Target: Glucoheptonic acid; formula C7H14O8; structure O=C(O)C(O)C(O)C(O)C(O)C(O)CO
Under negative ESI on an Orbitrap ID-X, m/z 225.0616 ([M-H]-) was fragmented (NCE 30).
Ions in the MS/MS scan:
- TALL: 59.0134 [C2H3O2-] 75.0083 [C2H3O3-] 129.0188 [C5H5O4-]
- MEDIUM: 57.0341 [C3H5O-] 71.0134 [C3H3O2-] 85.0290 [C4H5O2-] 87.0082 [C3H3O3-] 89.0239 [C3H5O3-] 99.0083 [C4H3O3-] 101.0239 [C4H5O3-] 111.0083 [C5H3O3-] 207.0502 [C7H11O7-] 225.0608 [C7H13O8-]
- SHORT: 72.9926 [C2HO3-] 113.0239 [C5H5O3-] 119.0345 [C4H7O4-]
